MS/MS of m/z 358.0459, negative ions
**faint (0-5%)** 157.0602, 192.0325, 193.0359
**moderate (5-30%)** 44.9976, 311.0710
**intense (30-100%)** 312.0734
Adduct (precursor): [M+Cl]-
Which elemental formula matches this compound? C16H12F3NO3
Assigned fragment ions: 44.9976 CHO2-
Canonical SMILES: O=C(NCc1cccc(C(F)(F)F)c1)c1ccc2c(c1)OCO2
MS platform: Orbitrap ID-X
Energy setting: NCE 20%
